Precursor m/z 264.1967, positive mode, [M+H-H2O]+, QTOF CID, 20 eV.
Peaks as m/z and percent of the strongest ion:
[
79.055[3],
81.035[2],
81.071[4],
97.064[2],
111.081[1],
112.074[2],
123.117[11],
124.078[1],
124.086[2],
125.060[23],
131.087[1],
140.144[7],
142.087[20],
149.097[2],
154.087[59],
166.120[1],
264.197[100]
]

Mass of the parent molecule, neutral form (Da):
281.1991
Formula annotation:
C16H27NO3
Give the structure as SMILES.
O=C(NCC(CO)C1CCCCC1)C1CC2CCC1O2
